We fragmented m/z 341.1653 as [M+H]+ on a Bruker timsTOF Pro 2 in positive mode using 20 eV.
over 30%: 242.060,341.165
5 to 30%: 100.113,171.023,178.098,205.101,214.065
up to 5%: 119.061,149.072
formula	C15H24N4O3S
precursor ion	C15H25N4O3S+
fragments	242.060 C9H12N3O3S+, 214.065 C8H12N3O2S+, 178.098 C9H12N3O+
smiles	Cc1ccc(NC(=O)CN(C)S(=O)(=O)N2CCCCC2C)nc1
